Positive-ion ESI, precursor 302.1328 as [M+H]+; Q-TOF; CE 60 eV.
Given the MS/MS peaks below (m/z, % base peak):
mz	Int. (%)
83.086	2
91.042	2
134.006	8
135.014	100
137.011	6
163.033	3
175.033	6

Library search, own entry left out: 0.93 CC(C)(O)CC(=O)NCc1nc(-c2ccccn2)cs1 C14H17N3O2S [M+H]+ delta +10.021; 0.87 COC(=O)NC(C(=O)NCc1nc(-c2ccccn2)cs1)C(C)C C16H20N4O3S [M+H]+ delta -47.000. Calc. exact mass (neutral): 301.1249. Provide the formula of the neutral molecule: C16H19N3OS. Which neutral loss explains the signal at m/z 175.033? C7H13NO. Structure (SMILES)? C=C(C)CC(C)C(=O)NCc1nc(-c2ccccn2)cs1.
